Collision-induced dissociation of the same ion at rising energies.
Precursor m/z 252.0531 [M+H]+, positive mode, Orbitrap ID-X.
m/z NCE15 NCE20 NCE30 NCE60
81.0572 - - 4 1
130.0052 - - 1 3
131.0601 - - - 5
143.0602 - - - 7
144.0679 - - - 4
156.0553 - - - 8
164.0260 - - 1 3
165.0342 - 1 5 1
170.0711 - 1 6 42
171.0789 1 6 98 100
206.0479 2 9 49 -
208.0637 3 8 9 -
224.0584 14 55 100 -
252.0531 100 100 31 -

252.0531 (C11H11ClN3O2+) dominates at low energy and 171.0789 (C10H9N3+) at high energy.
{"fragments": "224.0584 C10H11ClN3O+; 206.0479 C10H9ClN3+; 171.0789 C10H9N3+; 170.0711 C10H8N3+", "formula": "C11H10ClN3O2", "smiles": "Cc1cc(C)n(-c2ccc(Cl)c(C(=O)O)n2)n1"}
